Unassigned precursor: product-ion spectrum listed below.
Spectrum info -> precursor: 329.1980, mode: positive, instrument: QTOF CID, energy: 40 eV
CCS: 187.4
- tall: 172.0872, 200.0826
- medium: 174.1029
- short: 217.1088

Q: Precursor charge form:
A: [M+H]+
Q: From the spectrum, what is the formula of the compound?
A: C18H24N4O2
Q: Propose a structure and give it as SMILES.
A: CCc1nc(-c2ccc(C(=O)NCC3(C)CCCCO3)cc2)n[nH]1
Q: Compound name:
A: 4-(5-ethyl-1H-1,2,4-triazol-3-yl)-N-[(2-methyloxan-2-yl)methyl]benzamide
